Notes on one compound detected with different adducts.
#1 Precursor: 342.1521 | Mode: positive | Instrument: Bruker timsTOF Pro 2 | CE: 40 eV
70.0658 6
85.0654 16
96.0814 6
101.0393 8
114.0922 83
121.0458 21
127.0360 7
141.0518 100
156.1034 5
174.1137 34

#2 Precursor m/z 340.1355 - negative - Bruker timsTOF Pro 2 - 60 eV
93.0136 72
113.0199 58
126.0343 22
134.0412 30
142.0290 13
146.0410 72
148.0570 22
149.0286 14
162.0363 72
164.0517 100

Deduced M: 341.1448 from 342.1521 as [M+H]+, 341.1428 from 340.1355 as [M-H]-.
- State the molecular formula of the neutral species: C17H21F2NO4
- What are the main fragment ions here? from the [M-H]- precursor, 164.0517 C9H7FNO-; 162.0363 C9H5FNO-; 113.0199 C6H3F2-; 93.0136 C6H2F-
- Which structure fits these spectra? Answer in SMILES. O=C(O)CCN(CC1CCCO1)C(=O)CCc1cc(F)ccc1F
